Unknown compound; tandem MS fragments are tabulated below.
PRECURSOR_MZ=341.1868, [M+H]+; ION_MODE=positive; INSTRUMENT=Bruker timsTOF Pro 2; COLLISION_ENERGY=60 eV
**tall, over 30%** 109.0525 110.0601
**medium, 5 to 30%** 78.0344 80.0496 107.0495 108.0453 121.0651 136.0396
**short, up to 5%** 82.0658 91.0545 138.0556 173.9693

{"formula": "C20H24N2O3", "groups": "amide, methoxy, benzene ring, pyridine, piperidine", "smiles": "Cn1ccc(C(=O)N2CCC(Cc3ccc(OC)cc3)CC2)cc1=O"}
